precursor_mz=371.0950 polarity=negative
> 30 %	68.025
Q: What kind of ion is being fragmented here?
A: [M+Cl]-
Q: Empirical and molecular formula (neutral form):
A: C15H20N4O3S
Q: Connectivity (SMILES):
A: CC(=O)c1ccc(S(=O)(=O)NC(Cn2nccn2)C(C)C)cc1
Q: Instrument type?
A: Orbitrap ID-X
Q: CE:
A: NCE 60
